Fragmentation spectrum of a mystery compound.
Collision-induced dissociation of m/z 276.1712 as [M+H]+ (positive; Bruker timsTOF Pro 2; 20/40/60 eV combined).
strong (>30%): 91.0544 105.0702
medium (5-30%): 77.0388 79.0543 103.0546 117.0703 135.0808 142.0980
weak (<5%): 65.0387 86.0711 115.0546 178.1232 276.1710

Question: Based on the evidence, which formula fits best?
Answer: C15H21N3O2
Question: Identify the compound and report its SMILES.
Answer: c1(CN(C)C(CCO)c2ccccc2)noc(CC)n1
